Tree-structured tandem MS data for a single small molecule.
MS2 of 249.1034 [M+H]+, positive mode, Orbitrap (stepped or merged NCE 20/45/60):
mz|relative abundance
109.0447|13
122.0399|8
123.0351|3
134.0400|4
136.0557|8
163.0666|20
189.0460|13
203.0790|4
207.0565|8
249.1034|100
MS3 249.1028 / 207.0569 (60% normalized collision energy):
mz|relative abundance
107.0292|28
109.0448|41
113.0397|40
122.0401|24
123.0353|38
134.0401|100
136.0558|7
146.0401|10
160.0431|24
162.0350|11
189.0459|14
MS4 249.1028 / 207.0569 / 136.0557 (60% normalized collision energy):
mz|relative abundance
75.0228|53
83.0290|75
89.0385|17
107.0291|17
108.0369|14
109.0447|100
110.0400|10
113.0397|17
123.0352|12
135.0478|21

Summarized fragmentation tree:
C13H14FN2O2+, minus C3H6 gives C10H8FN2O2+
{"formula": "C13H13FN2O2", "smiles": "CC(C)c1c(C(=O)O)cnn1-c1ccc(F)cc1"}
